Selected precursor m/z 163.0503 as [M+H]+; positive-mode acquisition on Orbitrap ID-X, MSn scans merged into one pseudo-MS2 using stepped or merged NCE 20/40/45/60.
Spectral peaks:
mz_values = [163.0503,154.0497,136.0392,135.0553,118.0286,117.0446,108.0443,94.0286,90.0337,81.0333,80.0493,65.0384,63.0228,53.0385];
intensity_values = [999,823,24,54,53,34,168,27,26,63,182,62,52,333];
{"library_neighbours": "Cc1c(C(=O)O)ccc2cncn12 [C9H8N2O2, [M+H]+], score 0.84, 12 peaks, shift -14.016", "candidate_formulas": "C8H6N2O2 (+0.6 ppm)", "formula": "C8H6N2O2", "fragments": "135.0553 C7H7N2O+; 117.0446 C7H5N2+", "smiles": "O=C(O)c1ccn2cncc2c1", "name": "IMIDAZO[1,5-A]PYRIDINE-7-CARBOXYLIC ACID"}
